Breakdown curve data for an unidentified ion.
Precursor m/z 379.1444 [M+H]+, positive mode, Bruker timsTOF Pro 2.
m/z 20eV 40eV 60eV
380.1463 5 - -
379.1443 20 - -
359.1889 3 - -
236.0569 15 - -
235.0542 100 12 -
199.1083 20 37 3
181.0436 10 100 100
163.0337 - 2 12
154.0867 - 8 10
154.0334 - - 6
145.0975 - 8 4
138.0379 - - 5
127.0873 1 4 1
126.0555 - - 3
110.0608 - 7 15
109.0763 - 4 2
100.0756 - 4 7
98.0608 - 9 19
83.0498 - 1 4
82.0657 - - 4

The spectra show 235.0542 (C11H11N2O2S+) as the strongest signal at low energy, with 181.0436 (C8H9N2OS+) taking its place at high energy.
{"fragments": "235.0542 C11H11N2O2S+; 199.1083 C9H15N2O3+; 181.0436 C8H9N2OS+; 163.0337 C8H7N2S+; 110.0608 C6H8NO+; 98.0608 C5H8NO+", "formula": "C17H22N4O4S", "smiles": "Cc1sc2ncn(CCC(=O)N3CCC(O)(C(N)=O)CC3)c(=O)c2c1C"}
